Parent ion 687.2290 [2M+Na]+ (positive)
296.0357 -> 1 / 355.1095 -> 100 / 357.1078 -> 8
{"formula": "C17H20N2O3S", "rdbe": "9", "smiles": "CCCNC(=O)c1c(NC(=O)c2ccco2)sc2c1CCCC2", "instrument": "Bruker timsTOF Pro 2", "collision_energy": "stepped 20/40/60 eV", "ccs": "258.5"}
